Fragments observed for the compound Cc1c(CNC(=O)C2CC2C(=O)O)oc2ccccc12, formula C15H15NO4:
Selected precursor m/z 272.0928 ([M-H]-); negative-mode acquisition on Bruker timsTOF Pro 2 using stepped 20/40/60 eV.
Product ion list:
s (>30%): [272.091	84.045 [C4H6NO-]]
m (5-30%): [228.102 [C14H14NO2-]	160.078 [C10H10NO-]	133.067 [C9H9O-]]
w (<5%): [113.024 [C5H5O3-]	210.092 [C14H12NO-]]
CCS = 175.5
